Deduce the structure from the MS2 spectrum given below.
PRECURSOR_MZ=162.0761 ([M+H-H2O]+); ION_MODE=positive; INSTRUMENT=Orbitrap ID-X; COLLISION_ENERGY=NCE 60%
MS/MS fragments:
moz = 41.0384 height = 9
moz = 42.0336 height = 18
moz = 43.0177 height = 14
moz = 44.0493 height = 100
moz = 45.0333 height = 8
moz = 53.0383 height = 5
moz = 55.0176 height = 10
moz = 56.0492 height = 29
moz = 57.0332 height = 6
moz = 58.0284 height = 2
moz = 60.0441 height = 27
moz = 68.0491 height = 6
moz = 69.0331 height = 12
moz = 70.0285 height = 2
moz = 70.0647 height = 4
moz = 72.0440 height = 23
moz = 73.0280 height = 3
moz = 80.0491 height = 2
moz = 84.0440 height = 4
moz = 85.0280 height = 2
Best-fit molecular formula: C6H13NO5. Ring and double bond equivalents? 1. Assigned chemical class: Carbohydrates and carbohydrate conjugates. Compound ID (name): (2R,3R,4S,5R)-2-amino-3,4,5,6-tetrahydroxyhexanal. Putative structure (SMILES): NC(C=O)C(O)C(O)C(O)CO. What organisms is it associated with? Escherichia coli.
